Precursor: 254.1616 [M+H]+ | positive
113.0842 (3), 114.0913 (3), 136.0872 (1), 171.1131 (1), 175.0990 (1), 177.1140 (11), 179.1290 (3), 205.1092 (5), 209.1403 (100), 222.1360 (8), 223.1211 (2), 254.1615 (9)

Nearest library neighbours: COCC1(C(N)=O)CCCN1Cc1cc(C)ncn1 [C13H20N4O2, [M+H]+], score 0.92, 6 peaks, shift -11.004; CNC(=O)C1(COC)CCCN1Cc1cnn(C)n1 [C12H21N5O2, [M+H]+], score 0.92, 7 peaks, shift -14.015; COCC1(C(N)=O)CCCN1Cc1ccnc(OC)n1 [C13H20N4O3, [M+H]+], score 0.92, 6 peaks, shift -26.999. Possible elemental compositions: C11H19N5O2 (+1.8 ppm), C9H24N3O3P (-4.8 ppm), C10H24ClN3O2 (-5.5 ppm); 6 CHNOPSFCl formulas within 10 ppm. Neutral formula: C11H19N5O2. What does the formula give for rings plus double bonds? 5. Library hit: 2-(methoxymethyl)-1-[(3-methyl-1H-1,2,4-triazol-5-yl)methyl]pyrrolidine-2-carboxamide. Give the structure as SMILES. C(OC)C1(C(N)=O)CCCN1Cc1nc(C)n[nH]1. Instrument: Bruker timsTOF Pro 2. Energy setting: 20 eV. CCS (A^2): 156.1.
